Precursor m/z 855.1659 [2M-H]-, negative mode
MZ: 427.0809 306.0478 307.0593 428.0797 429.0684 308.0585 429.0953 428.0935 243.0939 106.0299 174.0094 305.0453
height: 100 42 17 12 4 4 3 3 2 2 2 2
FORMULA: C18H21FN2O5S2
GROUPS: amide; sulfone; sulfonamide; benzene ring; aryl fluoride
SMILES: c1ccc(CS(=O)(=O)C(C)(C)C)cc1NC(=O)c1ccc(S(N)(=O)=O)c(F)c1
INSTRUMENT: Bruker timsTOF Pro 2
COLLISION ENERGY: 60 eV
CCS: 278.0
